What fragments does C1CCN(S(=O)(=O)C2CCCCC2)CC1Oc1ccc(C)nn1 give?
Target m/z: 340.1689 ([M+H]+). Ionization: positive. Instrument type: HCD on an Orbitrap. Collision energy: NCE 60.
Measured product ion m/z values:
over 30%:
84.0805
5 to 30%:
55.0541, 56.0493, 83.0853, 148.0426
up to 5%:
67.0540, 82.0649
